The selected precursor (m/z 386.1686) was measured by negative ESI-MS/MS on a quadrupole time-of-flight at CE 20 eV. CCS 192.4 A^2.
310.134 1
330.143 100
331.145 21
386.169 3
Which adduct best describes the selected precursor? [M-H]-. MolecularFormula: C21H23F2N3O2. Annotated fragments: 330.143 C18H18F2N3O-. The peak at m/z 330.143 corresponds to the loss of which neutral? C3H4O. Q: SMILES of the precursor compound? CCC(=O)N(C)c1ccccc1C(=O)NC1CCN(c2c(F)cccc2F)C1.
